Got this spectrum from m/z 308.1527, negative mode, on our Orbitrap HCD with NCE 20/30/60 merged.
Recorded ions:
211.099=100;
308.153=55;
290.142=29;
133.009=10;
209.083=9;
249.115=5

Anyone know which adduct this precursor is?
[M-H]-
Neutral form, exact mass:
309.1590
Give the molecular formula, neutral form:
C17H19N5O
Which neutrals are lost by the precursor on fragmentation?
H2O (water) to 290.142
Enter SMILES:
CC1=NOC(CNc2nc(-c3cccnc3)nc3c2CCC3)C1
